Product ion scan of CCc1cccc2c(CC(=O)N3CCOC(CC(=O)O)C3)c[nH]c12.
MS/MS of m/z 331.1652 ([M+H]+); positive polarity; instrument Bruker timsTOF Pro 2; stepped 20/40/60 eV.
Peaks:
+++, >30% | 158.0972 [C11H12N+]
++, 5-30% | 143.0735 [C10H9N+] 146.0818 [C6H12NO3+] 331.1662 [C18H23N2O4+]
+, <5% | 86.0611 [C4H8NO+] 128.0717 [C6H10NO2+] 130.0664 [C9H8N+] 142.0660 [C10H8N+]
